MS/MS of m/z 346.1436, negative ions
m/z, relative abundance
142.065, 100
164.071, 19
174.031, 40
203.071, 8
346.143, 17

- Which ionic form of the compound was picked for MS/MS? [M-H]-
- Computed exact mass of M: 347.1521
- Neutral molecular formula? C22H21NO3
- Assigned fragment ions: 203.071 C12H11O3-, 174.031 C10H6O3-, 164.071 C9H10NO2-, 142.065 C10H8N-
- Which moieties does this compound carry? amide, ketone, benzene ring
- Exam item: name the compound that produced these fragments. 4-(4-ethoxyphenyl)-N-(1-naphthyl)-4-oxobutanamide
- Top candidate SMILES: CCOc1ccc(C(=O)CCC(=O)Nc2cccc3ccccc23)cc1
- Which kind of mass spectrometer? Orbitrap ID-X
- Which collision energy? NCE 30
